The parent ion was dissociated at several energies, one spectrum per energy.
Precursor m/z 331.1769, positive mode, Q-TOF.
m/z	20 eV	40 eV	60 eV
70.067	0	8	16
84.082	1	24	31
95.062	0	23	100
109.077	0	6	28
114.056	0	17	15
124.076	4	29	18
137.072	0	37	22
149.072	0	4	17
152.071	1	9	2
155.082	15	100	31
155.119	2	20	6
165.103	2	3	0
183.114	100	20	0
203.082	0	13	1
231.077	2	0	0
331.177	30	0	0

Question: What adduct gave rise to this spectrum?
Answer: [M+H]+
Question: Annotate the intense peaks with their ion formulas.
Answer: 203.082 C11H11N2O2+; 155.119 C8H15N2O+; 149.072 C8H9N2O+; 137.072 C7H9N2O+; 124.076 C7H10NO+; 109.077 C6H9N2+; 95.062 C5H7N2+; 84.082 C5H10N+
Question: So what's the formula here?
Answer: C17H22N4O3
Question: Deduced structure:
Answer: n1oc(CCC(=O)N(C)C2CCNC2)nc1-c1ccc(OC)cc1
Question: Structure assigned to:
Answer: 3-[3-(4-methoxyphenyl)-1,2,4-oxadiazol-5-yl]-N-methyl-N-(pyrrolidin-3-yl)propanamide
